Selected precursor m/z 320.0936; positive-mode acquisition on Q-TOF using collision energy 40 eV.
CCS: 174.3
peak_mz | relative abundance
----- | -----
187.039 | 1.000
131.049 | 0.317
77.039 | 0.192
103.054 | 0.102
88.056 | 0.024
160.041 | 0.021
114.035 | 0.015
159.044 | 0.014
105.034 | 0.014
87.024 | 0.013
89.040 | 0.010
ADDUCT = [M+H]+
NEUTRAL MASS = 319.0856
CANDIDATE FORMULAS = C16H14FNO5 (+2.3 ppm), C9H22NO7PS (+2.7 ppm), C9H17ClF3N5S (+5.6 ppm); 62 CHNOPSFCl formulas within 10 ppm
FORMULA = C16H14FNO5
PRECURSOR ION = C16H15FNO5+
FRAGMENTS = 187.039 C11H7O3+, 131.049 C9H7O+, 77.039 C6H5+
DIAGNOSTIC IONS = 77.039 = phenyl
RDBE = 10
SMILES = O=C(c1ccc(Oc2ccccc2)o1)N1CCC(F)(C(=O)O)C1
